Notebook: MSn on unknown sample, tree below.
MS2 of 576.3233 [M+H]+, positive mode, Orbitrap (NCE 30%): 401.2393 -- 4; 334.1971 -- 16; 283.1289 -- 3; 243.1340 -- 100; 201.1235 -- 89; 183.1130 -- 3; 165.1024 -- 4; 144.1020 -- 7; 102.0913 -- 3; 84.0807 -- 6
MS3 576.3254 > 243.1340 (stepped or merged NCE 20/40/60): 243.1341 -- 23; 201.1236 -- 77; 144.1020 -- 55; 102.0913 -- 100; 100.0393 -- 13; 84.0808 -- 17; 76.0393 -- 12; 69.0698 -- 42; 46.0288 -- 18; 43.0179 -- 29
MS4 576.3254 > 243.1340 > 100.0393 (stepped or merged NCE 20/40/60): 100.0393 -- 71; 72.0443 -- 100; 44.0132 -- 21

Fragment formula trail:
C25H46N5O10+ -(C14H27N3O6)-> C11H19N2O4+ -(C7H13NO2)-> C4H6NO2+
{"formula": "C25H45N5O10", "smiles": "CC(=O)N(O)CCCCCNC(=O)CCC(=O)N(O)CCCCCNC(=O)CCC(=O)N(O)CCCCC(=O)O", "name": "MFO-1"}
